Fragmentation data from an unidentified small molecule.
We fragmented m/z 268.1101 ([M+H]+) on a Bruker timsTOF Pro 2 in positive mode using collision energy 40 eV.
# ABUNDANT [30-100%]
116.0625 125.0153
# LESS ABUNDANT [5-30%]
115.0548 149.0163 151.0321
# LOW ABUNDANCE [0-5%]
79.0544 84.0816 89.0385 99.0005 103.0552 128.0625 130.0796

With [M+H]+ as the ion type, we get M = 268.1101 - 1.0073 = 267.1028.
19 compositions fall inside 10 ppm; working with C14H18ClNO2 (+0.8 ppm; RDBE 6).
Major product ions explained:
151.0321 C9H8Cl+, loss of C5H11NO2
149.0163 C9H6Cl+, loss of C5H13NO2
128.0625 C10H8+, loss of C4H11ClNO2
125.0153 C7H6Cl+, loss of C7H13NO2; chlorobenzyl
116.0625 C9H8+, loss of C5H11ClNO2
115.0548 C9H7+, loss of C5H12ClNO2
89.0385 C7H5+, loss of C7H14ClNO2
Final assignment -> 2-[2-(4-chlorophenyl)azepan-1-yl]acetic acid, C14H18ClNO2, O=C(O)CN1CCCCCC1c1ccc(Cl)cc1
